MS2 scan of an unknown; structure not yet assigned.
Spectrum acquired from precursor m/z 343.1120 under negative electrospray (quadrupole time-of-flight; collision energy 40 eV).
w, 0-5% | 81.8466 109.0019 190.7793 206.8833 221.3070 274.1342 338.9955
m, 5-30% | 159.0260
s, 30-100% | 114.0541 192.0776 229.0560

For [M-H]- the neutral molecule weighs 343.1120 + 1.0073 = 344.1193.
Elemental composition C18H20N2O3S (-0.5 ppm, RDBE 10), picked from 81 formulas within 10 ppm.
Main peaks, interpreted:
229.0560 C13H11NOS-, loss of C5H8NO2
159.0260 C10H7S-, loss of C8H12N2O3
114.0541 C5H8NO2-, loss of C13H11NOS
Annotation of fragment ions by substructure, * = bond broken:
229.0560 *C(=O)Cc1sc(C)nc1-c1ccc(C)cc1
114.0541 *N1CCCC1C(=O)O
The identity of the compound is Cc1ccc(-c2nc(C)sc2CC(=O)N2CCCC2C(=O)O)cc1, formula C18H20N2O3S.
